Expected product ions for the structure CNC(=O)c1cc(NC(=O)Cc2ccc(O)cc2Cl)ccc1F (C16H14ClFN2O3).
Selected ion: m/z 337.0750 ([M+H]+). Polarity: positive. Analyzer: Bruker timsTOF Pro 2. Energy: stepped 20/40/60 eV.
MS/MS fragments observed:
110.0403   17 C6H5FN+, 112.0560   13 C6H7FN+, 138.0353   16 C7H5FNO+, 141.0105   100 C7H6ClO+, 306.0330   88 C15H10ClFNO3+, 337.0752   63 C16H15ClFN2O3+
Ion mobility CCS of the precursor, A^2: 180.4
